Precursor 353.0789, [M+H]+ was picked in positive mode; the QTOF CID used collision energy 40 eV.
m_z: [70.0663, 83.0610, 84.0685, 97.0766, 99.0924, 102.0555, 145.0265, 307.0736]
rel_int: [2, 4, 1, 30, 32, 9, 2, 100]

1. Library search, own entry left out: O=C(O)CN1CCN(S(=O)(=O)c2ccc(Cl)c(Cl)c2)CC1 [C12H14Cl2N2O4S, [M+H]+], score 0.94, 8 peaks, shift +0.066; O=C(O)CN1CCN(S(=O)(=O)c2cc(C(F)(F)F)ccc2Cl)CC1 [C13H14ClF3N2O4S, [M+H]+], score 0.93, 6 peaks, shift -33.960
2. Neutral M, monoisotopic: 352.0705
3. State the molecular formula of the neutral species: C13H15F3N2O4S
4. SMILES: O=C(O)CN1CCN(S(=O)(=O)c2cccc(C(F)(F)F)c2)CC1
